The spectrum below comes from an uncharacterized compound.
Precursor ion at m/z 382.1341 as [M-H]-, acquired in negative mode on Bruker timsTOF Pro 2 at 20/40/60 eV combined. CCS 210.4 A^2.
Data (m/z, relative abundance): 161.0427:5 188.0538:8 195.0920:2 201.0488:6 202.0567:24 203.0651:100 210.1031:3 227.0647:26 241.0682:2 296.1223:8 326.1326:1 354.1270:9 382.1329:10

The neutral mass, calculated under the [M-H]- assumption, is 382.1341 + 1.0073 = 383.1414 Da.
Formula: C19H21N5O2S, -0.6 ppm, RDBE 12 (one of 100 candidates at 10 ppm).
Interpretation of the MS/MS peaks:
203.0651 C11H11N2S-, loss of C8H9N3O2
202.0567 C11H10N2S-, loss of C8H10N3O2
201.0488 C11H9N2S-, loss of C8H11N3O2
188.0538 C11H10NS-, loss of C8H10N4O2
Structural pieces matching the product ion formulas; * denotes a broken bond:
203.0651 *Nc1nc(-c2ccc(C)c(C)c2)cs1
202.0567 *Nc1nc(-c2ccc(C)c(C)c2)cs1
201.0488 *Nc1nc(-c2ccc(C)c(C)c2)cs1
188.0538 *c1nc(-c2ccc(C)c(C)c2)cs1
Verdict: Cc1ccc(-c2csc(NC(=O)c3cn(CC4(C)COC4)nn3)n2)cc1C (formula C19H21N5O2S).
